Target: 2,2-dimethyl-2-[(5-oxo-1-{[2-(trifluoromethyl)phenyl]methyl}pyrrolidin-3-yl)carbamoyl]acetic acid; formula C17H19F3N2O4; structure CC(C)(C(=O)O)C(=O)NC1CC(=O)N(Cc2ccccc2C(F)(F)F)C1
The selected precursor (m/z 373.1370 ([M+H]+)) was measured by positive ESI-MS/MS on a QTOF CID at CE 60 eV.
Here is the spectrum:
{87.0250, 233},{109.0455, 358},{116.0503, 106},{134.0415, 75},{136.0565, 350},{154.0472, 114},{154.0658, 58},{157.0764, 58} [C10H9N2+],{159.0423, 1000} [C8H6F3+],{174.0727, 86},{194.0781, 398} [C11H10F2N+],{222.0729, 40} [C12H10F2NO+]
